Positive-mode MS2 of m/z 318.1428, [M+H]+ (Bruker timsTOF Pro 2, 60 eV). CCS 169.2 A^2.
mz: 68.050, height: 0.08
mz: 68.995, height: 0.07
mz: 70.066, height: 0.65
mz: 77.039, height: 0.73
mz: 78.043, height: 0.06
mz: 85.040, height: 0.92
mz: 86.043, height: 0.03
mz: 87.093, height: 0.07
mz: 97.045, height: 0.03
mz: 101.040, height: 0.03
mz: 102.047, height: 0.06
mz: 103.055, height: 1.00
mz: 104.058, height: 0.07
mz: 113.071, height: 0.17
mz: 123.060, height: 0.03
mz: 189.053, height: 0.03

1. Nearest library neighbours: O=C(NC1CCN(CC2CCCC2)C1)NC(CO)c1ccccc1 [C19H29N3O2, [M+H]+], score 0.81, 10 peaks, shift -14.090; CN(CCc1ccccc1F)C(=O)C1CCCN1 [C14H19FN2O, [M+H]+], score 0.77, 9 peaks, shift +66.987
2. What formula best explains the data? C14H18F3N3O2
3. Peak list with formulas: 103.055 C8H7+, 85.040 C3H5N2O+, 77.039 C6H5+
4. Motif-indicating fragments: 77.039 = phenyl; 70.066 = pyrrolinium (proline/pyrrolidine immonium)
5. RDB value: 6
6. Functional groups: primary amine; urea; benzene ring; pyrrolidine; trifluoromethyl
7. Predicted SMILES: CC(NC(=O)N1CCC(N)C1)c1cccc(OC(F)(F)F)c1
